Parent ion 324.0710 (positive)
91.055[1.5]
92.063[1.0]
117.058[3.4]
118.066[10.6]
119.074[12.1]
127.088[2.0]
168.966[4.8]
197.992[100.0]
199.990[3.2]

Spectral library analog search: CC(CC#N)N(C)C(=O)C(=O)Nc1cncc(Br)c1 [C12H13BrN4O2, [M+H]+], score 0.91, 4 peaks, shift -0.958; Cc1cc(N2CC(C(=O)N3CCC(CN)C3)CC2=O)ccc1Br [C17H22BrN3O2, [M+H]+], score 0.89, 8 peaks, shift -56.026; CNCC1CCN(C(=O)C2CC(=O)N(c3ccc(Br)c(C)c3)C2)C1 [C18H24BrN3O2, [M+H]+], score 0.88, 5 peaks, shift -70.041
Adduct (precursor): [M+H]+
Neutral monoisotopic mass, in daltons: 323.0633
Candidate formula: C14H18BrN3O
Contained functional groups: aniline nitrogen, benzene ring, aryl bromide
Please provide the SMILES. Cc1cc(Br)ccc1NCc1nc(C(C)(C)C)no1
MS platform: Bruker timsTOF Pro 2
Energy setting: 40 eV
CCS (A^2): 171.7
